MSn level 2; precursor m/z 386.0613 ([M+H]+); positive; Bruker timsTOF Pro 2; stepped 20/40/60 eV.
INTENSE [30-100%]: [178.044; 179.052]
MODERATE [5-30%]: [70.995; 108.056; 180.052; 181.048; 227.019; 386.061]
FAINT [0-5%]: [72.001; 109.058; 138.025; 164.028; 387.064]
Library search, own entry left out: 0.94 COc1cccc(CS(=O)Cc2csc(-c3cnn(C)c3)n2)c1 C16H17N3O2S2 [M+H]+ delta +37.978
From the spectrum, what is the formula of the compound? C16H14F3N3OS2
Fragment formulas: 178.044 C8H8N3S+
In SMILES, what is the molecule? Cn1cc(-c2nc(CS(=O)Cc3ccc(C(F)(F)F)cc3)cs2)cn1
